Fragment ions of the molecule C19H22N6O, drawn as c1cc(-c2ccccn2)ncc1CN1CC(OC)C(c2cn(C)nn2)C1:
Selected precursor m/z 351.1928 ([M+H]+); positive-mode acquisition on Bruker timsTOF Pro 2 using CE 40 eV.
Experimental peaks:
# strong, >30%
169.0767 171.0924
# medium, 5-30%
141.0581 142.0657 144.0815
# weak, <5%
157.0773 168.0690
